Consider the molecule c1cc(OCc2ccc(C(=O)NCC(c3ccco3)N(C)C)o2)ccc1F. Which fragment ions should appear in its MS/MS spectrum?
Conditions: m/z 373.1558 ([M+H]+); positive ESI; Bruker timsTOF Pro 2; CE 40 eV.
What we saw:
ProductMz	relative abundance	ion
108.0212	100
191.0509	89	C11H8FO2+
163.0561	86	C10H8FO+
219.0456	36	C12H8FO3+
188.0712	30	C11H10NO2+
217.0738	29
161.0600	24
135.0609	23
160.0525	21
80.0257	18	C5H4O+
95.0132	14	C5H3O2+
123.0444	12	C7H7O2+
216.0660	10	C12H10NO3+
115.0546	9
147.0610	9	C10H8F+
109.0519	8	C6H7NO+
136.0397	8	C7H6NO2+
146.0728	6	C10H10O+
174.0676	6	C11H10O2+
146.0557	5
